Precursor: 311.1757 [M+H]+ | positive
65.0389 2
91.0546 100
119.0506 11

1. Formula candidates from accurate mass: C19H22N2O2 (+1.0 ppm), C13H24F2N2O4 (-6.4 ppm), C15H28ClFO3 (-8.6 ppm); 26 CHNOPSFCl formulas within 10 ppm
2. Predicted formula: C19H22N2O2
3. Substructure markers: 91.0546 = benzyl/tropylium
4. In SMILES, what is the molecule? CCC(NC(=O)CNC(=O)c1ccccc1C)c1ccccc1
5. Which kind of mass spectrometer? Bruker timsTOF Pro 2
6. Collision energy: 60 eV
7. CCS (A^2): 181.7
